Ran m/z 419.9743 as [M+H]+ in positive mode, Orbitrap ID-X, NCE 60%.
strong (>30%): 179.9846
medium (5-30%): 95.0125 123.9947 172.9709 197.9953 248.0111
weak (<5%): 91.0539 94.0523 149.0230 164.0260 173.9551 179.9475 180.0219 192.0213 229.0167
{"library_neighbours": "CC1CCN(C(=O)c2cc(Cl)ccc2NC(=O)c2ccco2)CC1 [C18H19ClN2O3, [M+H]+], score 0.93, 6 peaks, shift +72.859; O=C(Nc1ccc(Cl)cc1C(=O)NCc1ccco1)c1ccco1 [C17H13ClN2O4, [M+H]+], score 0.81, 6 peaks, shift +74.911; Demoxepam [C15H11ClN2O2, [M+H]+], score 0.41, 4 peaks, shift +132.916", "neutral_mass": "418.9672", "formula": "C17H11BrClN3O3", "name": "N-(2-{[(5-bromo-2-pyridinyl)amino]carbonyl}-4-chlorophenyl)-2-furamide", "smiles": "O=C(Nc1ccc(Cl)cc1C(=O)Nc1ccc(Br)cn1)c1ccco1"}
